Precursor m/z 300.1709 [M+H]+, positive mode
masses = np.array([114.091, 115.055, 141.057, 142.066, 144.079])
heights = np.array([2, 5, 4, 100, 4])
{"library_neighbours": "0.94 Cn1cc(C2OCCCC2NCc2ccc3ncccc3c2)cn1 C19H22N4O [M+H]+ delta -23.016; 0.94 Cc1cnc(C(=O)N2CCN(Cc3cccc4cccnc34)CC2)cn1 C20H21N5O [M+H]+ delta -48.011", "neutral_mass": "299.1634", "formula": "C17H21N3O2", "fragments": "142.066 C10H8N+, 141.057 C10H7N+", "groups": "amide; methoxy; tertiary amine; benzene ring; pyridine; pyrrolidine", "smiles": "O(C)CC1(C(N)=O)CCCN1Cc1ccc2ncccc2c1", "instrument": "Bruker timsTOF Pro 2", "collision_energy": "40 eV", "ccs": "172.0"}
